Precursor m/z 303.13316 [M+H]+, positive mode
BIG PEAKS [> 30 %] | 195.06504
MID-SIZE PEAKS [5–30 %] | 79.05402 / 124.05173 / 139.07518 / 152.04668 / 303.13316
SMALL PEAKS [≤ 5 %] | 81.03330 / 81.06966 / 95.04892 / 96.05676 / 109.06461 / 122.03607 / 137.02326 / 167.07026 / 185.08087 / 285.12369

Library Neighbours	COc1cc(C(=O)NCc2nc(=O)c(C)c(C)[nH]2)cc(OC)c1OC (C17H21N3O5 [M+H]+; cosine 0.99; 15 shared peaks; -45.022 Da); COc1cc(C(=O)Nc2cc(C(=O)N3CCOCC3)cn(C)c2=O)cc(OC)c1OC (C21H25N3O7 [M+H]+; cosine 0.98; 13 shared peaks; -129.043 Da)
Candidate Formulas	C12H22F3O3P (+0.1 ppm), C16H18N2O4 (-2.6 ppm), C7H17F3N8S (+3.3 ppm), C10H23ClN2O6 (+4.7 ppm); 18 CHNOPSFCl formulas within 5 ppm
Formula	C16H18N2O4
Fragments	195.06504 C10H11O4+, 152.04668 C8H8O3+, 139.07518 C8H11O2+, 124.05173 C7H8O2+, 122.03607 C7H6O2+
Smiles	COc1cc(C(=O)NCc2ccccn2)cc(OC)c1OC
Instrument	Orbitrap ID-X
Collision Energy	merged NCE 20/30/60
